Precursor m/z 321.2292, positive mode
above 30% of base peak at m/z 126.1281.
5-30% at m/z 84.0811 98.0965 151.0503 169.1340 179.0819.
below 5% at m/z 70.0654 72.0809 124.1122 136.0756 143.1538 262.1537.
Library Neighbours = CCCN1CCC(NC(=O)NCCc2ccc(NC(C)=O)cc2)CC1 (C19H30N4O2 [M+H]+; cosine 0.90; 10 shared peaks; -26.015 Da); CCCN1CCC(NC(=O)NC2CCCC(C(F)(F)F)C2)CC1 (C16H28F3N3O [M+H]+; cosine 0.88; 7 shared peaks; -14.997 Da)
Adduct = [M+H]+
Formula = C17H28N4O2
Name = 1-[(2-ethoxypyridin-4-yl)methyl]-3-(1-propylpiperidin-4-yl)urea
Smiles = CCCN1CCC(NC(=O)NCc2ccnc(OCC)c2)CC1
Instrument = Bruker timsTOF Pro 2
Collision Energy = 40 eV
Ccs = 181.2
